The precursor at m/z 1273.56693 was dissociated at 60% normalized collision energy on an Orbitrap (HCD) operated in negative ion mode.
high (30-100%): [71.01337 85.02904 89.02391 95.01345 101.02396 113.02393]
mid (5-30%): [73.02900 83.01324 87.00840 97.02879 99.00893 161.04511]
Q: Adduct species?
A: [M+HCOO]-
Q: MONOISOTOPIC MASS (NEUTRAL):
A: 1228.5724
Q: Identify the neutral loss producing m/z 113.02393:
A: C52H88O28
Q: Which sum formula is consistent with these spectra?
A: C56H92O29
Q: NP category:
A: Terpenoids > Steroids > Spirostane steroids
Q: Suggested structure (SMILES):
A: O1C(CO)C(O)C(OC2OCC(O)C(O)C2O)C(OC2OC(CO)C(O)C(OC3OC(CO)C(O)C(O)C3O)C2O)C1OC1C(CO)OC(OC2CC3CCC4C(CCC5(C)C4C(O)C4OC6(CCC(C)CO6)C(C)C45)C3(C)CC2O)C(O)C1O
Q: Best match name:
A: Digitonin
Q: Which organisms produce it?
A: Digitalis purpurea, Digitalis lanata, among others
